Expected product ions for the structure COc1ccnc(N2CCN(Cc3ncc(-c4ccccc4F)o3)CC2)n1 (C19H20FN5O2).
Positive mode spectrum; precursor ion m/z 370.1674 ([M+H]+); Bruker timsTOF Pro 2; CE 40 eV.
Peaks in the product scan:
82.0654  6 C5H8N+
101.0390  2
109.0403  3
121.0456  50
126.0673  16
138.0669  3
150.0674  3
152.0827  81
164.0828  4
176.0518  21 C10H7FNO+
176.0829  6
178.0983  100
207.1246  53 C10H15N4O+
327.1261  2 C17H16FN4O2+
